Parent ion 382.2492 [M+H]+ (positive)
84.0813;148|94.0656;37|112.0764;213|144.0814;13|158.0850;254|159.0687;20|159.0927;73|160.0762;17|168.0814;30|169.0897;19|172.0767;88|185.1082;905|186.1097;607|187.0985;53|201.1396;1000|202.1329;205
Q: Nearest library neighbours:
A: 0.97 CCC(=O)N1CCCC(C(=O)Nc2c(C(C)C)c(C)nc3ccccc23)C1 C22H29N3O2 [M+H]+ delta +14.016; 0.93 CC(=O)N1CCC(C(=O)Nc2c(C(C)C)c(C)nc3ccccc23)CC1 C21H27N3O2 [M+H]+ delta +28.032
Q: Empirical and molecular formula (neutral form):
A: C23H31N3O2
Q: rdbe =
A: 10
Q: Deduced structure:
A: N(C(=O)C1CCN(C(=O)C(C)C)CC1)c1c(C(C)C)c(C)nc2ccccc12
Q: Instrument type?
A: Bruker timsTOF Pro 2
Q: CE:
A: 60 eV
Q: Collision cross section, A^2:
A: 199.1
